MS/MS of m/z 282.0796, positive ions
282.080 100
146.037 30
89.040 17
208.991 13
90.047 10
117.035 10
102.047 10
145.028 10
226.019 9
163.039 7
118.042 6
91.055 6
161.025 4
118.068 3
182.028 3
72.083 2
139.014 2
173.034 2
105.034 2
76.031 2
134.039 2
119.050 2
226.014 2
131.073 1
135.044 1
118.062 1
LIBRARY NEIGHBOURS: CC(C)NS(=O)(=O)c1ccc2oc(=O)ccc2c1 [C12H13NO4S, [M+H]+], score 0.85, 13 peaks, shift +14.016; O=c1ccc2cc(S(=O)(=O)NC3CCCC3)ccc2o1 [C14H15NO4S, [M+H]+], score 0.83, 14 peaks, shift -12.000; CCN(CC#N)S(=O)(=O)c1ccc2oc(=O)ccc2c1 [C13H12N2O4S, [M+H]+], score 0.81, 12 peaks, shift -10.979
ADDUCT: [M+H]+
CANDIDATE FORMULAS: C13H15NO4S (+0.5 ppm), C13H13ClFN3O (-2.8 ppm), C8H10F3N5O3 (-4.4 ppm), C13H12FNO5 (+8.4 ppm), C9H17ClN3O3P (+9.7 ppm); 31 CHNOPSFCl formulas within 10 ppm
FORMULA: C13H15NO4S
PRECURSOR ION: C13H16NO4S+
SMILES: CC(C)CNS(=O)(=O)c1ccc2oc(=O)ccc2c1
INSTRUMENT: Bruker timsTOF Pro 2
COLLISION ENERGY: 20/40/60 eV combined
CCS: 169.0
